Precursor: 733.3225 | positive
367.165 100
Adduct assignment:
[2M+H]+
If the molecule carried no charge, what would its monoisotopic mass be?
366.1580
Give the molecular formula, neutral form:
C21H22N2O4
Fragment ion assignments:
367.165 C21H23N2O4+
Instrument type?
Bruker timsTOF Pro 2
CE:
20 eV
Collision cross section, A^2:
262.1
